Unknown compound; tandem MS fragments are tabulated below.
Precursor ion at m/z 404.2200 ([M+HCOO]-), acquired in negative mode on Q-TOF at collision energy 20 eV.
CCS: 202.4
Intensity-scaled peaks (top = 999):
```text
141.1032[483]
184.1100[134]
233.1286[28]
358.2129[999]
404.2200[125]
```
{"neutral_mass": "359.2209", "precursor_ion": "C21H30N3O5-", "fragments": "358.2129 C20H28N3O3-; 184.1100 C8H14N3O2-; 141.1032 C7H13N2O-", "neutral_losses": "CH2O2 (formic acid from the adduct) to 358.2129", "formula": "C20H29N3O3", "rdbe": "8", "groups": "amide; methoxy; urea; benzene ring", "smiles": "CNC(=O)C1CCCC1NC(=O)NCC1CCCc2cc(OC)ccc21", "name": "2-({[(6-methoxy-1,2,3,4-tetrahydronaphthalen-1-yl)methyl]carbamoyl}amino)-N-methylcyclopentane-1-carboxamide"}
